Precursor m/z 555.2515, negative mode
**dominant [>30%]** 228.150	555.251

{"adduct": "[M-H]-", "formula": "C31H33FN6O3", "class": "Organoheterocyclic compounds > Azoles > Pyrazoles", "smiles": "Cc1ccc(-n2nc(C(C)(C)C)cc2NC(=O)NCc2cc(F)ccc2Oc2ccc3c(cnn3CCO)c2)cc1", "name": "Pexmetinib", "instrument": "Orbitrap ID-X", "collision_energy": "NCE 15%"}
